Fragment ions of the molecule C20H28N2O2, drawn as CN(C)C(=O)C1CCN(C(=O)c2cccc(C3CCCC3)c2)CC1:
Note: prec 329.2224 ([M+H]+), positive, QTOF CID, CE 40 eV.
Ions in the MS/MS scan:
91.0548 = 7 [C7H7+] | 117.0706 = 5 [C9H9+] | 130.0786 = 3 [C10H10+] | 145.1018 = 15 [C11H13+] | 173.0970 = 100 [C12H13O+]
